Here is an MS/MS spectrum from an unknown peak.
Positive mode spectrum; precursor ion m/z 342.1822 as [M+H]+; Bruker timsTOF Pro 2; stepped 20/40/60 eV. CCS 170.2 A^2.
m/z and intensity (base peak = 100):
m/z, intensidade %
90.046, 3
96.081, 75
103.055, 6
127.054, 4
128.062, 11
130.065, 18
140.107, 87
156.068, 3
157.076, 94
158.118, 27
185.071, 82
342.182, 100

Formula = C19H23N3O3
Smiles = c1cc(-n2cccn2)ccc1CC(=O)N1CCCC(CCC(=O)O)C1
